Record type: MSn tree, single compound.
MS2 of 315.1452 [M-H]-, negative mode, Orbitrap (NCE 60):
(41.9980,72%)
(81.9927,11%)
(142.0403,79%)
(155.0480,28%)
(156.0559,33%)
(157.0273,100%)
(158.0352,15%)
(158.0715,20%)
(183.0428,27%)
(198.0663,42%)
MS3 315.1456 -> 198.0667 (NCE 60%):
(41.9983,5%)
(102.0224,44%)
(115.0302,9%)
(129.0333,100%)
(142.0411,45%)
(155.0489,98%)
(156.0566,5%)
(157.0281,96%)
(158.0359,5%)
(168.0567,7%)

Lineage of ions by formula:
C16H19N4O3- -(C5H11NO2)-> C11H8N3O-
Proposed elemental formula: C16H20N4O3. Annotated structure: c1cc2c(cc1C#N)NC(C)C(NC(=O)OC(C)(C)C)C(=O)N2.
